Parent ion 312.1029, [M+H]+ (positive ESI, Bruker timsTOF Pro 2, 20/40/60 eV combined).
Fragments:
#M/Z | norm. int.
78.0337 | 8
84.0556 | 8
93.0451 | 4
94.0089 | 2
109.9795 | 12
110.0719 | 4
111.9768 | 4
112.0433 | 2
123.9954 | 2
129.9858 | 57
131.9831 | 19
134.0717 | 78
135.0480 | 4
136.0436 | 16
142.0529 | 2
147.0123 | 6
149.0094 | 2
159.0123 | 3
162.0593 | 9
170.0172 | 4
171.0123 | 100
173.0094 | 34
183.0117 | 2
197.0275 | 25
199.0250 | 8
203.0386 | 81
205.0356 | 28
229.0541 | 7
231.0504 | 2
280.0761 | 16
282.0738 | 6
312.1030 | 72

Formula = C13H15ClFN5O
Groups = methoxy, aniline nitrogen, pyridine, pyrrolidine, aryl fluoride, aryl chloride
Smiles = COC1CC(c2nc(C)n[nH]2)N(c2ncc(Cl)cc2F)C1
